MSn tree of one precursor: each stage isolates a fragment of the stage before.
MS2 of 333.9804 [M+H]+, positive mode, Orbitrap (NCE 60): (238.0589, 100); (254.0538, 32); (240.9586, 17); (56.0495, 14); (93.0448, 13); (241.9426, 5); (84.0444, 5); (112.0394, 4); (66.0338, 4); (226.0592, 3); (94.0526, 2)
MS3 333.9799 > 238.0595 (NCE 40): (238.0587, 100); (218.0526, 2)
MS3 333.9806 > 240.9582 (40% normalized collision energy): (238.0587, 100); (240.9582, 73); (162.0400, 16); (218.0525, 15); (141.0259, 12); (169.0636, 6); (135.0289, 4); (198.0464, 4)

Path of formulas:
C11H8BrF3N3O+ -(BrHO)-> C11H7F3N3+
C11H8BrF3N3O+ -(C5H3NO)-> C6H5BrF3N2+
- Which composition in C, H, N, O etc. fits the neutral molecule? C11H7BrF3N3O
- Known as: 2-{[3-bromo-5-(trifluoromethyl)pyridin-2-yl]amino}pyridin-3-ol
- Enter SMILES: N(c1ncccc1O)c1ncc(C(F)(F)F)cc1Br
